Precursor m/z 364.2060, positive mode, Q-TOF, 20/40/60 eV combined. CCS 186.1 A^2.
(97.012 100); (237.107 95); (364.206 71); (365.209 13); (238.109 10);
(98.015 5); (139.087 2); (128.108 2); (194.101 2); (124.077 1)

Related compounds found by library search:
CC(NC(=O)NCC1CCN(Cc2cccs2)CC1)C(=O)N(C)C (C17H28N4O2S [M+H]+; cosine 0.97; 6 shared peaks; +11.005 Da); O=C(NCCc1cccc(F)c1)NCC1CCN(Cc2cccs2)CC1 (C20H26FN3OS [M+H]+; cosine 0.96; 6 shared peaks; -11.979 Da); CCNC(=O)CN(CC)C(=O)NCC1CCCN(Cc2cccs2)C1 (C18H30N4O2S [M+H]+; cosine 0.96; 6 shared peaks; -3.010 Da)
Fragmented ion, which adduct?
[M+H]+
Identify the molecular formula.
C19H29N3O2S
What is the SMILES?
O=C(NCC1CCN(Cc2cccs2)CC1)N1CCOCC1C1CC1
Identity:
3-cyclopropyl-N-({1-[(thiophen-2-yl)methyl]piperidin-4-yl}methyl)morpholine-4-carboxamide
